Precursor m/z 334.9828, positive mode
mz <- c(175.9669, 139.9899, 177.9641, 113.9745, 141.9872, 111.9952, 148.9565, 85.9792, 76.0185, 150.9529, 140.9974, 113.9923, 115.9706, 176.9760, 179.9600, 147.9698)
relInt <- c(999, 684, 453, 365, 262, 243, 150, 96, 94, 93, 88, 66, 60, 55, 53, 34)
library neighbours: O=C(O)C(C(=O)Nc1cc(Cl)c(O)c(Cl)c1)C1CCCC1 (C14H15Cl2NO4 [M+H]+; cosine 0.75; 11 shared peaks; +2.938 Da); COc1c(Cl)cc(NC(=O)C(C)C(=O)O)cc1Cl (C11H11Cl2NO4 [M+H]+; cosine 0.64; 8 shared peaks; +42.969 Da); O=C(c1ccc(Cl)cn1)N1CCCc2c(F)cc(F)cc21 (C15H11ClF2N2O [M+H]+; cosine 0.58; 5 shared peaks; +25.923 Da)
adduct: [M+H]+
formula: C9H10Cl2F2N2O3S
fragments: 175.9669 C6H4Cl2NO+; 147.9698 C5H4Cl2N+; 139.9899 C6H3ClNO+
smiles: CN(C)S(=O)(=O)Nc1cc(Cl)c(OC(F)F)c(Cl)c1
instrument: Bruker timsTOF Pro 2
collision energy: 60 eV
ccs: 167.0
